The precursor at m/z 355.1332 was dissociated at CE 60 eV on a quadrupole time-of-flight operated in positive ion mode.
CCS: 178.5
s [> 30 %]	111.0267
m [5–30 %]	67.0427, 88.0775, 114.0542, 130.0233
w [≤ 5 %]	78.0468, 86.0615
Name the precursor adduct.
[M+H]+
Formula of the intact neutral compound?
C16H22N2O5S
Suggested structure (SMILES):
CC(=O)N(CC(=O)O)CC1CN(C(=O)Cc2ccc(C)s2)CCO1
Name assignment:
2-[N-({4-[2-(5-methylthiophen-2-yl)acetyl]morpholin-2-yl}methyl)acetamido]acetic acid
